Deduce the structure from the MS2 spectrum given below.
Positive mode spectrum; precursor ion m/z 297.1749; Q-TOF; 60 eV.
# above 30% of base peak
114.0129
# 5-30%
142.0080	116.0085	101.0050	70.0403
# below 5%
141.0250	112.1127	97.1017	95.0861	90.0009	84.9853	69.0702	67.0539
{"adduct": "[M+H]+", "formula": "C14H24N4OS", "groups": "amide; thioether", "smiles": "CC(C)n1cnnc1SCC(=O)NCC1CCCCC1"}
